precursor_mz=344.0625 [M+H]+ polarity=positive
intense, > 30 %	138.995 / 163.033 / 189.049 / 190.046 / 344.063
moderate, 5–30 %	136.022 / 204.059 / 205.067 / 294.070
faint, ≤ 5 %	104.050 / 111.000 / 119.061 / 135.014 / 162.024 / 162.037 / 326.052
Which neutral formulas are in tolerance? C13H15FN3O3PS (-1.0 ppm), C17H14ClN3OS (+1.8 ppm), C9H18ClF4N3S2 (-4.2 ppm); 100 CHNOPSFCl formulas within 10 ppm. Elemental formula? C17H14ClN3OS. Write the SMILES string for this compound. Clc1ccccc1C(=O)NC(C)c1nc(-c2cccnc2)cs1. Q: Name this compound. 2-chloro-N-{1-[4-(pyridin-3-yl)-1,3-thiazol-2-yl]ethyl}benzamide. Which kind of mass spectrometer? Bruker timsTOF Pro 2. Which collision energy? 40 eV. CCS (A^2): 184.1.
